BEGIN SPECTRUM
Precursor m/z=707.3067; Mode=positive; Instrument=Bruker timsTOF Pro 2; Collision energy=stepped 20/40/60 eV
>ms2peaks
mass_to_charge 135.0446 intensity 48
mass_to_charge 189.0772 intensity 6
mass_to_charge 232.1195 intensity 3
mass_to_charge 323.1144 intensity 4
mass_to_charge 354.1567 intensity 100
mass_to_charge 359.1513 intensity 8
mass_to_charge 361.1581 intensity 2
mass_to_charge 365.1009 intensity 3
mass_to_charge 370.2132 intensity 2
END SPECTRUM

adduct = [2M+H]+
formula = C18H19N5O3
fragments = 354.1567 C18H20N5O3+; 189.0772 C9H9N4O+; 135.0446 C8H7O2+
diagnostic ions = 135.0446 = methylenedioxybenzyl or methoxybenzoyl
smiles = CN(Cc1ccc2c(c1)OCO2)C(=O)c1cn(C)nc1-c1cnn(C)c1
